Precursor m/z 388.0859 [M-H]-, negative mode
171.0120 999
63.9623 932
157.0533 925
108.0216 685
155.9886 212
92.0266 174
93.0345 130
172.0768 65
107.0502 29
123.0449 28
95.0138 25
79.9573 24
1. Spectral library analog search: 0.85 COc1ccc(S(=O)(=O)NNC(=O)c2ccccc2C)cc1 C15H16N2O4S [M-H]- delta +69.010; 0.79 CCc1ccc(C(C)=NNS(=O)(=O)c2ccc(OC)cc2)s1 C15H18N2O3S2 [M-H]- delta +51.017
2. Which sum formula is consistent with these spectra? C19H19NO6S
3. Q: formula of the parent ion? C19H18NO6S-
4. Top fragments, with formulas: 172.0768 C11H10NO-; 171.0120 C7H7O3S-; 155.9886 C6H4O3S-; 93.0345 C6H5O-; 92.0266 C6H4O-; 63.9623 O2S-
5. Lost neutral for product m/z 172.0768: C8H8O5S
6. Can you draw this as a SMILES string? COc1ccc(S(=O)(=O)n2cc(CCC(=O)O)c3cc(OC)ccc32)cc1
7. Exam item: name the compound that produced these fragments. Indeglitazar
8. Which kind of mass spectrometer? Orbitrap ID-X
9. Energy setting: NCE 60
